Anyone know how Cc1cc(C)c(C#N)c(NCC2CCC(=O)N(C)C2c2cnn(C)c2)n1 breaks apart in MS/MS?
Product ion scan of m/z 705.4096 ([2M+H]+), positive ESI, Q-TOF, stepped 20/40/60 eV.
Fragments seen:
Peak m/z = 121.077; 133.077; 160.088; 163.087; 175.087; 194.130; 206.130; 353.210
Abund = 4; 9; 13; 5; 4; 91; 44; 100
CCS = 269.0
